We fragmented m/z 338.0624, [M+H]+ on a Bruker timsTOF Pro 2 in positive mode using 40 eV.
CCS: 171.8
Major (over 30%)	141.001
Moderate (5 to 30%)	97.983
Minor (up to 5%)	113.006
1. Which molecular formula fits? C16H16ClNO3S
2. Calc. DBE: 9
3. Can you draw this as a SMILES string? COc1csc(C(=O)N2CCCc3c(Cl)ccc(OC)c32)c1
